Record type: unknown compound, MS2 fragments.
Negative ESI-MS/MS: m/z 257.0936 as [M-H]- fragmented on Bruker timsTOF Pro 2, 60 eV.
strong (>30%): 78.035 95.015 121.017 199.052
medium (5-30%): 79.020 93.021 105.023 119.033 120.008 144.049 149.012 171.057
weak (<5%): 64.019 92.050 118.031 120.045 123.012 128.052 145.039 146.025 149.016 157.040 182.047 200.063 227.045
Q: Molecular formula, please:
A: C14H14N2O3
Q: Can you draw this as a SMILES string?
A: c1cc(C(=O)Nc2ccc(OC)c(OC)c2)ccn1
